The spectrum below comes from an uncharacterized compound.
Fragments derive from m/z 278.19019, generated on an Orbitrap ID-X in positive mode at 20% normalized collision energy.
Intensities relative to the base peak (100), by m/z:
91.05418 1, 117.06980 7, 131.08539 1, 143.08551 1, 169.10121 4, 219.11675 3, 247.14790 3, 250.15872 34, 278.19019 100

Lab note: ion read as [M+H]+, so M = 278.19019 - 1.0073 = 277.1829 Da.
Exam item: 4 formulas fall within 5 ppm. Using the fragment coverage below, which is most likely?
C20H23N -0.5 ppm, 100%
C10H21F2N7 +1.0 ppm, 83%
C12H27N3O2S +1.9 ppm, 67%
C17H24FNO -4.6 ppm, 19%
In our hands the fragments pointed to C20H23N: -0.5 ppm, RDBE 10.
Annotated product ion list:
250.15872 C18H20N+, loss of ethylene (C2H4)
247.14790 C19H19+, loss of methylamine (CH5N)
219.11675 C17H15+, loss of C3H9N
169.10121 C13H13+, loss of C7H11N
117.06980 C9H9+, loss of C11H15N
Fragment-to-structure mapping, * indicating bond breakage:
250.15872 *C1c2ccccc2C(*)(CCCNC)c2ccccc21
247.14790 *CCCC12CCC(c3ccccc31)c1ccccc12
219.11675 *CC12CCC(c3ccccc31)c1ccccc12
We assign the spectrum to maprotiline, formula C20H23N, SMILES CNCCCC12CCC(c3ccccc31)c1ccccc12.
